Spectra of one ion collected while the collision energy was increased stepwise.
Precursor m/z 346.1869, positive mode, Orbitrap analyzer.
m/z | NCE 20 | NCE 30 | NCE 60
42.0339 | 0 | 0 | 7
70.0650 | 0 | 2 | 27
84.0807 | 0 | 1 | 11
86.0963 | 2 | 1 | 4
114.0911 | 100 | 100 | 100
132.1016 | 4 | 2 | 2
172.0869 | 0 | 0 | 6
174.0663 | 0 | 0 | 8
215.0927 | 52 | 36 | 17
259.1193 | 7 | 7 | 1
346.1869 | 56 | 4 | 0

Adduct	[M+H]+
Fragments	215.0927 C11H11N4O+; 114.0911 C6H12NO+; 84.0807 C5H10N+; 70.0650 C4H8N+
Formula	C17H23N5O3
Smiles	Cn1cc(-c2cc(CNC(=O)OCCN3CCOCC3)ccn2)cn1
